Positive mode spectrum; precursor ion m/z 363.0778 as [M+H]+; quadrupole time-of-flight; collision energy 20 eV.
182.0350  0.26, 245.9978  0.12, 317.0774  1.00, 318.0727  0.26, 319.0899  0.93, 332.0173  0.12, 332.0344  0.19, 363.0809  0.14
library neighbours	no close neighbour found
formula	C14H19ClN2O5S
name	2-[3-chloro-2-methyl-5-(methylcarbamoyl)benzenesulfonamido]pentanoic acid
smiles	CCCC(NS(=O)(=O)c1cc(C(=O)NC)cc(Cl)c1C)C(=O)O
